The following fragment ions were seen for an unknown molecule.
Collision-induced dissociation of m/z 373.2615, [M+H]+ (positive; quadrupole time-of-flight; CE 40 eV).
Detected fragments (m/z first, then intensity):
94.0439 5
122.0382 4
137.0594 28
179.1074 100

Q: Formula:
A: C21H32N4O2
Q: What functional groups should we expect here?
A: methoxy, tertiary amine, benzene ring, piperidine
Q: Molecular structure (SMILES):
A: CCCOc1cc(CN2CCCC(Cn3nc(C)nc3C)C2)ccc1OC
